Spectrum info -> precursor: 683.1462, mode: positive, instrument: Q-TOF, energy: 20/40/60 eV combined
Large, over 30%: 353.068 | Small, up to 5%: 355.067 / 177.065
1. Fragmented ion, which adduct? [2M+Na]+
2. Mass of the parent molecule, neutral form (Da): 330.0783
3. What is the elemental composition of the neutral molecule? C14H16ClFN2O4
4. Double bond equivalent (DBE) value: 7
5. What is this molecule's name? (2S,4S)-1-[2-(3-chloro-4-fluorophenoxy)acetyl]-4-methoxypyrrolidine-2-carboxamide
6. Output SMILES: COC1CC(C(N)=O)N(C(=O)COc2ccc(F)c(Cl)c2)C1
